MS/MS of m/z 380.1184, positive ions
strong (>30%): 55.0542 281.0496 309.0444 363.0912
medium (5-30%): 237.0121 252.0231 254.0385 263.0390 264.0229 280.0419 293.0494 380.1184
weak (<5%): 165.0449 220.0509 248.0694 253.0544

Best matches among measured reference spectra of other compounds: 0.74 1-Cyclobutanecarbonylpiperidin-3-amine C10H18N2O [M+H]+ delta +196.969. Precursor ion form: [M+H]+. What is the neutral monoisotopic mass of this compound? 379.1103. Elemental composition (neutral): C19H17N5O2S. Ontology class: Organoheterocyclic compounds > Pyridines and derivatives > Phenylpyridines. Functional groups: amide, nitrile, thioether, benzene ring, pyridine. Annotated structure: N#Cc1c(N)nc(SCC(N)=O)c(C#N)c1-c1ccc(OCC2CC2)cc1. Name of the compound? BAY 60-6583. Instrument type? Orbitrap ID-X, MSn scans merged into one pseudo-MS2. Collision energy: NCE 15/20/40/60 merged.
